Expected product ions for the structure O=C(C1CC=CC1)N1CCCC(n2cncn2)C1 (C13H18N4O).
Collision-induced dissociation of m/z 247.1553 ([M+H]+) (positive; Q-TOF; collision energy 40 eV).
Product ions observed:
67.054   0.11 C5H7+ / 84.081   1.00 C5H10N+
Ion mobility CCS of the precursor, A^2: 156.5
